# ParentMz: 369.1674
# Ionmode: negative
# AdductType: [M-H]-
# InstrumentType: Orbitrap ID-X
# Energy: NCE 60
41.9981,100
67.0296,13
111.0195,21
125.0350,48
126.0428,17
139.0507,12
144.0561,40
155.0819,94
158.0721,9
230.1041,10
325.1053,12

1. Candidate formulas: C14H26F3N4O2P (+0.3 ppm), C18H22N6O3 (-1.8 ppm), C18H24F6O (+4.2 ppm); 40 CHNOPSFCl formulas within 5 ppm
2. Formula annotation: C18H22N6O3
3. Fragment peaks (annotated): 155.0819 C7H11N2O2-, 125.0350 C5H5N2O2-, 41.9981 CNO-
4. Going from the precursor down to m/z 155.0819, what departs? C11H10N4O
5. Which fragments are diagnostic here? 41.9981 = cyanate
6. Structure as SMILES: CCC1(CC)NC(=O)N(CC(=O)NCc2ccnc(-n3ccnc3)c2)C1=O
